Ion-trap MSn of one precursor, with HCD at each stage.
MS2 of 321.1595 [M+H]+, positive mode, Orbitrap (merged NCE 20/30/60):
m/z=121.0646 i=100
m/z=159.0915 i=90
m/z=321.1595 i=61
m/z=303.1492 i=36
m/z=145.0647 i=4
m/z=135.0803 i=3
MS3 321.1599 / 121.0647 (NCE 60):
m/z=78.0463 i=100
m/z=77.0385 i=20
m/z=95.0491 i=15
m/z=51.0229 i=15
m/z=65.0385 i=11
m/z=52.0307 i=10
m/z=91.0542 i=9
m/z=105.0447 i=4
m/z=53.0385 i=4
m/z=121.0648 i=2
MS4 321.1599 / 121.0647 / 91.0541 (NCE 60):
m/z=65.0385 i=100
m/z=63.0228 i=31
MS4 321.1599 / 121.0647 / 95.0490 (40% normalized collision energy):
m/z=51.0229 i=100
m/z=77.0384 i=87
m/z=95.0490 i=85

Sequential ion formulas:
C20H21N2O2+, minus C12H12N2O gives C8H9O+, minus CH2O gives C7H7+
C20H21N2O2+, minus C12H12N2O gives C8H9O+, minus C2H2 gives C6H7O+
{"formula": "C20H20N2O2", "smiles": "COc1ccc(CCC(=O)Nc2cccc3ccc(C)nc23)cc1"}
